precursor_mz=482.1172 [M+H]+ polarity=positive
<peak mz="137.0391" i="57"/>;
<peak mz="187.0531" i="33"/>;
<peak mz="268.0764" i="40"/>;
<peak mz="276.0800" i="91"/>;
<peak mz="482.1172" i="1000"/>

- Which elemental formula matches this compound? C24H20FN3O5S
- What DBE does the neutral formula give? 16
- Structure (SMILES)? CCOC(=O)c1sc(N2C(=O)C(=O)C(=C(O)c3ccc(C)c(F)c3)C2c2cccnc2)nc1C
- Instrument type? Orbitrap ID-X
- Collision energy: NCE 20
